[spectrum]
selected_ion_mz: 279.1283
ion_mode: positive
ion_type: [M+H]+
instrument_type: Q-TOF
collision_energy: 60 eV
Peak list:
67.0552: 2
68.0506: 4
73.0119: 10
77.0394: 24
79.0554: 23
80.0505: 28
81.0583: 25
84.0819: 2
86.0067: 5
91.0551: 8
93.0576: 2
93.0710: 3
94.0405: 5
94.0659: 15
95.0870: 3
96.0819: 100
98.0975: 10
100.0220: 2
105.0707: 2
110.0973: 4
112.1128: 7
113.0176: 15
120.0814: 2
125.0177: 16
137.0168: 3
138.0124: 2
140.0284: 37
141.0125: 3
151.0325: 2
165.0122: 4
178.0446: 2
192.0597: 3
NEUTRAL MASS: 278.1201
PRECURSOR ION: C13H19N4OS+
FRAGMENTS: 140.0284 C5H6N3S+; 96.0819 C6H10N+; 81.0583 C5H7N+
FORMULA: C13H18N4OS
RDBE: 7
GROUPS: secondary amine; thiazole
SMILES: Cc1cnc(-c2noc(CC3CCCNCC3)n2)s1
NAME: 4-{[3-(5-methyl-1,3-thiazol-2-yl)-1,2,4-oxadiazol-5-yl]methyl}azepane
